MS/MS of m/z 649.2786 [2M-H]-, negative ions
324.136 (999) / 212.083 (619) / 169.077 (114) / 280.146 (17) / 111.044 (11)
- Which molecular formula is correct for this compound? C18H19N3O3
- Can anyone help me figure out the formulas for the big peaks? 324.136 C18H18N3O3-; 212.083 C12H10N3O-; 169.077 C11H9N2-
- What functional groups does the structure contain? carboxylic acid; amide; benzene ring; pyrimidine
- Predicted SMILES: Cc1nc(-c2ccccc2)ncc1C(=O)NC1CCCC1C(=O)O
- Instrument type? Bruker timsTOF Pro 2
- Which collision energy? 60 eV
- CCS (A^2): 250.1
